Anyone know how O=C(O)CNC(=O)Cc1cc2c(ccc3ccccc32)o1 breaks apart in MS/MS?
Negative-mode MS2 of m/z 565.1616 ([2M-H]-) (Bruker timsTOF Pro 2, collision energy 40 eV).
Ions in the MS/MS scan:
30-100%: 74.025 282.078. 5-30%: 207.046 238.087.
CCS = 221.7
